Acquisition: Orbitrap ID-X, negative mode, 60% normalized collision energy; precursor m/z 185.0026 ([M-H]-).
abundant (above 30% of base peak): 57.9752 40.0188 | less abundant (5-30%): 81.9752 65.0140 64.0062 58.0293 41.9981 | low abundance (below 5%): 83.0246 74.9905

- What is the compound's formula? C6H6N2O3S
- Deduced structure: CC(=O)Nc1nc(C(=O)O)cs1
